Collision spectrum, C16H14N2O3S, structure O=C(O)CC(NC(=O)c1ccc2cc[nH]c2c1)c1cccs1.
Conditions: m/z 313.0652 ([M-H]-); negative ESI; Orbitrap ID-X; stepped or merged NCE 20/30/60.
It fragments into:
# Peak m/z	Abund	ion
159.056	999	C9H7N2O-
41.998	510	CNO-
313.066	506	C16H13N2O3S-
116.050	52	C8H6N-
253.044	44	C14H9N2OS-
269.076	39	C15H13N2OS-
153.002	32	C7H5O2S-
197.072	28	C12H9N2O-
